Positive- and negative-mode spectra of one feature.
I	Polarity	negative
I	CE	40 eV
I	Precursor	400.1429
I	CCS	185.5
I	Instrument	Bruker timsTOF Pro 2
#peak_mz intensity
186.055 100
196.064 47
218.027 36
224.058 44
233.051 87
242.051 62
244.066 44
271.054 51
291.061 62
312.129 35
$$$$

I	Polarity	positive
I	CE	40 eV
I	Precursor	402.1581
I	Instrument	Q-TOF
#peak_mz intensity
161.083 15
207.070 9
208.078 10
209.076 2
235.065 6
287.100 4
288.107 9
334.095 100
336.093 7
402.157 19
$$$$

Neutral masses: 401.1502 from 400.1429 as [M-H]-, 401.1508 from 402.1581 as [M+H]+.
FORMULA	C17H22F3N5OS
FRAGMENTS	from the [M-H]- precursor, 244.066 C11H10N5S-; 242.051 C11H8N5S-; 233.051 C10H9N4OS-
SMILES	n1c(C)c(CC(=O)N(CC(F)(F)F)C(C)C2CC2)c(C)n2nc(SC)nc12
